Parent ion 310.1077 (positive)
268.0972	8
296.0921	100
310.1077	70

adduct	[M+H]+
candidate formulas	C18H15NO4 (+1.0 ppm), C16H17F2NOS (+1.7 ppm), C7H18ClF2N5O4 (-3.6 ppm), C6H18F3N7S2 (-4.2 ppm); 21 CHNOPSFCl formulas within 5 ppm
formula	C18H15NO4
fragments	296.0921 C17H14NO4+; 268.0972 C16H14NO3+
groups	ester; methoxy; benzene ring; pyridine
smiles	COC(=O)c1nc(C)c2cc(Oc3ccccc3)ccc2c1O
instrument	Orbitrap ID-X
collision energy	NCE 20
